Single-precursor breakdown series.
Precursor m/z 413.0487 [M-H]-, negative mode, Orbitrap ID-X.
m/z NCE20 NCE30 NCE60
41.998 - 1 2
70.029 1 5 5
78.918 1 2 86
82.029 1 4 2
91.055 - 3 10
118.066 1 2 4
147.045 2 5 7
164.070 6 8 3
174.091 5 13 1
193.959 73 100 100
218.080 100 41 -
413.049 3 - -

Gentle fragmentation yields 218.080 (C12H12NO3-) as the main ion, while stronger fragmentation makes 193.959 (C8H5BrN-) the main ion.
- Which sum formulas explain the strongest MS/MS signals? 218.080 C12H12NO3-, 193.959 C8H5BrN-, 174.091 C11H12NO-, 91.055 C7H7-, 78.918 Br-
- Best-fit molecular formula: C20H19BrN2O3
- Likely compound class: Organic acids and derivatives > Carboxylic acids and derivatives > Amino acids, peptides, and analogues
- Proposed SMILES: O=C(CCn1ccc2c(Br)cccc21)NC(Cc1ccccc1)C(=O)O
